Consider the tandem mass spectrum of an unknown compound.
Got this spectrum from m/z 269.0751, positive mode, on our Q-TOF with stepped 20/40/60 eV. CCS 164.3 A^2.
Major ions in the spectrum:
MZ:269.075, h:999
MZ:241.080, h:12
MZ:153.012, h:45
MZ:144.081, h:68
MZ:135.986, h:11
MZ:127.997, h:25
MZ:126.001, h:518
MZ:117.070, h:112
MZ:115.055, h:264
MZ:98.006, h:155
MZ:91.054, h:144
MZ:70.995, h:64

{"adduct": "[M+H]+", "neutral_mass": "268.0670", "diagnostic_ions": "91.054 = benzyl/tropylium", "formula": "C15H12N2OS", "smiles": "n1cnc2ccsc2c1Oc1ccc2c(c1)CCC2"}
